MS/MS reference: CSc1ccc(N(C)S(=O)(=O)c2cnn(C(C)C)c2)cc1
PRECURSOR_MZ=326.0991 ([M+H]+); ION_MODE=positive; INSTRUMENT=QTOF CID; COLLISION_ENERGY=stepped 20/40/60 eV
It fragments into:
strong (>30%): 152.0535 [C8H10NS+] 284.0532 [C11H14N3O2S2+] 137.0299 [C7H7NS+] 326.1001 [C14H20N3O2S2+]
medium (5-30%): 138.0373 [C7H8NS+] 133.0073 [C3H5N2O2S+] 136.0221 [C7H6NS+] 109.0111 [C6H5S+]
weak (<5%): 104.0500 [C7H6N+] 105.0576 [C7H7N+] 172.0879 124.0347 [C7H8S+]
